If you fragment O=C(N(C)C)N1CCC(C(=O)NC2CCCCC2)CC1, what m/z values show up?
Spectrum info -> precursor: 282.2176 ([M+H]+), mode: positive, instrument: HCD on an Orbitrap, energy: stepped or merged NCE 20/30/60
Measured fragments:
112.0754 : 100 "C6H10NO+" | 282.2181 : 30 "C15H28N3O2+" | 72.0441 : 18 "C3H6NO+" | 237.1598 : 18 "C13H21N2O2+" | 84.0804 : 17 "C5H10N+" | 55.0540 : 11 "C4H7+" | 83.0852 : 9 "C6H11+" | 69.0696 : 7 "C5H9+"
